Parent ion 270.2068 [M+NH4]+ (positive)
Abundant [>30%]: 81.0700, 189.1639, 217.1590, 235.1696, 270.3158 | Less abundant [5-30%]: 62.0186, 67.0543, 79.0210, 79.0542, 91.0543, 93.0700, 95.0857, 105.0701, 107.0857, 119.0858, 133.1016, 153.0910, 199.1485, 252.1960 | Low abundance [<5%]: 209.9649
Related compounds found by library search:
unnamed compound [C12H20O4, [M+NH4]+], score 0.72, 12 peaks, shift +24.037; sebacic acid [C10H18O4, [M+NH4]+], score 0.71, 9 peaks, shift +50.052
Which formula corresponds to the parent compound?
C15H24O3
Class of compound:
Prenol lipids / Sesquiterpenoids
Natural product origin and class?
Terpenoids; Sesquiterpenoids
Identify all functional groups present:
carboxylic acid; alcohol
Assigned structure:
C=C(C(=O)O)C1CCC2(C)CCCC(C)(O)C2C1
What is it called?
ilicic acid
Predominant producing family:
Asteraceae
Instrument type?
Orbitrap ID-X
Which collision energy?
stepped or merged NCE 15/20/60
